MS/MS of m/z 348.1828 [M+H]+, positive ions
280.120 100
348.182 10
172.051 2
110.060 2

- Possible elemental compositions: C20H21N5O (+2.6 ppm), C16H27ClFN3O2 (-5.9 ppm), C9H23F2N7O5 (+7.6 ppm), C12H28ClF2N5S (+9.6 ppm); 38 CHNOPSFCl formulas within 10 ppm
- what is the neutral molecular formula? C20H21N5O
- Precursor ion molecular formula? C20H22N5O+
- Structure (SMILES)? O=C(Nc1cccc(NC2CCCC2)c1)c1ccc(-n2cncn2)cc1
- MS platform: Bruker timsTOF Pro 2
- Collision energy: 20 eV
- Collision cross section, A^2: 198.7
